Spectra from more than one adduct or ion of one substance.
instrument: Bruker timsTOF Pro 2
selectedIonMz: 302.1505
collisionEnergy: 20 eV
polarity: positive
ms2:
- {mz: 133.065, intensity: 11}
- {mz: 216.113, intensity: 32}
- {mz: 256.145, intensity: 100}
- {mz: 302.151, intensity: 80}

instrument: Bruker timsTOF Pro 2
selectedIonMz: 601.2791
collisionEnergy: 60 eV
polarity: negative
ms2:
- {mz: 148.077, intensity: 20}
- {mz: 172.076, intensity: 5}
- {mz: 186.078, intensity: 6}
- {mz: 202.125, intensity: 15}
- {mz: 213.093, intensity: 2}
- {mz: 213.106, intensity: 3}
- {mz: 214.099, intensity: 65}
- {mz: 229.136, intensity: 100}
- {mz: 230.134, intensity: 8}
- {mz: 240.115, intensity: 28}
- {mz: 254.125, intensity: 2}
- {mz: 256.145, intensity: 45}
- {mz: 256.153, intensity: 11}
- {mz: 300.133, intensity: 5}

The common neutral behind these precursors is 301.1432 from 302.1505 as [M+H]+, 301.1432 from 601.2791 as [2M-H]-.
Question: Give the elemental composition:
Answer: C16H19N3O3
Question: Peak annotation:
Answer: from the [M+H]+ precursor, 256.145 C15H18N3O+; 216.113 C12H14N3O+; 133.065 C9H9O+
Question: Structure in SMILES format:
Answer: Cc1cc(C)cc(C(=O)Nc2cnn(C(C)(C)C(=O)O)c2)c1
